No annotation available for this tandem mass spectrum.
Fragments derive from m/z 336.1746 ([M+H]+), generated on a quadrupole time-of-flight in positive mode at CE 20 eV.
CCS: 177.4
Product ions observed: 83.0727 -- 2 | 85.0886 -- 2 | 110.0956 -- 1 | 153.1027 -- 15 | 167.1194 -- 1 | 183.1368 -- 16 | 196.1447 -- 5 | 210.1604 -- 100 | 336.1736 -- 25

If [M+H]+ is correct, the neutral compound is 336.1746 - 1.0073 = 335.1673 Da.
Of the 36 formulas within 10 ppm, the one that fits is C17H25N3O2S (+1.7 ppm, RDBE 7).
Working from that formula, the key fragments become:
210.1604 C11H20N3O+, loss of C6H6OS
196.1447 C10H18N3O+, loss of C7H8OS
153.1027 C8H13N2O+, loss of C9H13NOS
Candidate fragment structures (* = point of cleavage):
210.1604 *CCN1CCC(N2CCN(C)C2=O)CC1
196.1447 *CN1CCC(N2CCN(C)C2=O)CC1
What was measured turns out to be CN1CCN(C2CCN(CCS(=O)c3ccccc3)CC2)C1=O, i.e. C17H25N3O2S.
